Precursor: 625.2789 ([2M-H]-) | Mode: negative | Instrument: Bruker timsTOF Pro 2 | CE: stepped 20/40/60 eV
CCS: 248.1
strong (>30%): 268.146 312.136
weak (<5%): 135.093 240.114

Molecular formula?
C17H19N3O3
Enter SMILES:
CCn1cc(C(=O)Nc2cccc(CC(=O)O)c2)c(C2CC2)n1
